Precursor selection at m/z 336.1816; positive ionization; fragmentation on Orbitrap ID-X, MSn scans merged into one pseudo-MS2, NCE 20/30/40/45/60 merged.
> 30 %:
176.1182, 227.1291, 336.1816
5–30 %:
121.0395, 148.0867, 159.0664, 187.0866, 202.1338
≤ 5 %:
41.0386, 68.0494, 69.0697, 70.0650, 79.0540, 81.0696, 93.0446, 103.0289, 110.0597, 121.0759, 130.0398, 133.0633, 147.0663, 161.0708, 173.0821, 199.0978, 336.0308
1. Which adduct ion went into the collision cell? [M+H]+
2. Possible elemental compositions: C19H21N5O (-0.9 ppm), C11H25N7O3S (+1.1 ppm), C18H25NO5 (+3.1 ppm), C16H27F2NO2S (+3.8 ppm); 12 CHNOPSFCl formulas within 5 ppm
3. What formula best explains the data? C19H21N5O
4. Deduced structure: c1ccc2oc(N3CCN(c4ncnc5c4CCCC5)CC3)nc2c1
5. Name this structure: 4-[4-(1,3-benzoxazol-2-yl)piperazin-1-yl]-5,6,7,8-tetrahydroquinazoline
